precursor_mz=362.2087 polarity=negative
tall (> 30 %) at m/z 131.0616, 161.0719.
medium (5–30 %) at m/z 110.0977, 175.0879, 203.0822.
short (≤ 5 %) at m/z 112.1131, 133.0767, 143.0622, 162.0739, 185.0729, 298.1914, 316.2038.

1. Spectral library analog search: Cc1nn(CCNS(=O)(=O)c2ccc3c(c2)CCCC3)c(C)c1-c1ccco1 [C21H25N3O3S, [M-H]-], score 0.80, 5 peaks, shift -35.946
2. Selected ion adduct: [M+HCOO]-
3. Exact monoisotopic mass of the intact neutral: 317.2103
4. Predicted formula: C18H27N3O2
5. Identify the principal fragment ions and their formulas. 161.0719 C9H9N2O-, 131.0616 C8H7N2-, 110.0977 C7H12N-
6. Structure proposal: CC(=O)Nc1ccc(C)cc1NCC(=O)N1C(C)CCCC1C
7. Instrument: Bruker timsTOF Pro 2
8. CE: 40 eV
9. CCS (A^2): 185.9
